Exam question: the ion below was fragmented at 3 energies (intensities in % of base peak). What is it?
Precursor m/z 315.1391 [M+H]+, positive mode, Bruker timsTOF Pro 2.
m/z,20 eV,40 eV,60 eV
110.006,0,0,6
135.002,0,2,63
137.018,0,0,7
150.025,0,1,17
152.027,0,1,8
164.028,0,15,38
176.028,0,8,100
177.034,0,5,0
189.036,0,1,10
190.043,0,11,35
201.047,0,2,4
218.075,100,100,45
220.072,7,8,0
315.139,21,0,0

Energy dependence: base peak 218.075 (C11H12N3S+) at low CE -> 176.028 (C8H6N3S+) at high CE.
FORMULA: C15H18N6S
NAME: 3,5-dimethyl-1-[(1-{thieno[2,3-d]pyrimidin-4-yl}pyrrolidin-2-yl)methyl]-1H-1,2,4-triazole
SMILES: Cc1nc(C)n(CC2CCCN2c2ncnc3sccc23)n1
